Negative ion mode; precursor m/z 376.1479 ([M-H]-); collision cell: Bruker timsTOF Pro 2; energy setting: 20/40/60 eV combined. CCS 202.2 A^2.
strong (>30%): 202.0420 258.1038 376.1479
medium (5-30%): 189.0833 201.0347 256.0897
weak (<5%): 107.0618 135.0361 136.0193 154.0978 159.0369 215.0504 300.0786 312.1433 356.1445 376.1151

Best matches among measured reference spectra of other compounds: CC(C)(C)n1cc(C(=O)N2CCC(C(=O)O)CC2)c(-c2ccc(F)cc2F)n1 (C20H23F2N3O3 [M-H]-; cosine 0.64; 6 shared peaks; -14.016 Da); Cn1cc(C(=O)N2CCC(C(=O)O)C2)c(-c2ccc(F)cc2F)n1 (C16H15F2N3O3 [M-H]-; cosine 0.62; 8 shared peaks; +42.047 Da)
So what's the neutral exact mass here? 377.1551
Candidate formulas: C19H21F2N3O3 (+0.2 ppm), C25H19N3O (+6.3 ppm), C15H17F2N9O (+7.3 ppm), C13H28FNO8S (+8.5 ppm); 91 CHNOPSFCl formulas within 10 ppm
So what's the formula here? C19H21F2N3O3
Top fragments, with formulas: 256.0897 C14H11FN3O-; 202.0420 C10H5FN3O-; 159.0369 C9H4FN2-
Moieties: carboxylic acid, amide, benzene ring, pyrrolidine, pyrazole, aryl fluoride
Annotated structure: CC(C)(C)n1cc(C(=O)N2CCC(C(=O)O)C2)c(-c2ccc(F)cc2F)n1
